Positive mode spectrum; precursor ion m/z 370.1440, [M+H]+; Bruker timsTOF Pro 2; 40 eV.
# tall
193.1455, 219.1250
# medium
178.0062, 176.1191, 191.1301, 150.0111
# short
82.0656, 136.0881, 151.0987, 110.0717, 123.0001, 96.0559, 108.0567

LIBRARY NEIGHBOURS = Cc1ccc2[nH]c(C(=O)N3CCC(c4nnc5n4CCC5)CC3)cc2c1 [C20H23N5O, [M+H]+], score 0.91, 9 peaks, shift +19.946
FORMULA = C19H20ClN5O
FRAGMENTS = 193.1455 C10H17N4+; 178.0062 C9H5ClNO+; 176.1191 C10H14N3+; 150.0111 C8H5ClN+; 82.0656 C5H8N+
GROUPS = amide, benzene ring, indole, piperidine, aryl chloride
SMILES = O=C(c1[nH]c2ccccc2c1Cl)N1CCC(c2nncn2C2CC2)CC1
NAME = 3-chloro-2-[4-(4-cyclopropyl-4H-1,2,4-triazol-3-yl)piperidine-1-carbonyl]-1H-indole
